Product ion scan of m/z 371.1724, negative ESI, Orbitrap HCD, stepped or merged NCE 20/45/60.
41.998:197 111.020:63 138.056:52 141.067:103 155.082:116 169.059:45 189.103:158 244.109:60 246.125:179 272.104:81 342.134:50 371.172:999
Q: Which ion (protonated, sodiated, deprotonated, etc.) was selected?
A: [M-H]-
Q: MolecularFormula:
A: C19H24N4O4
Q: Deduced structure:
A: C1Cc2cc(NC(=O)CN3C(=O)NC(C)(CC)C3=O)ccc2N(C(C)=O)C1
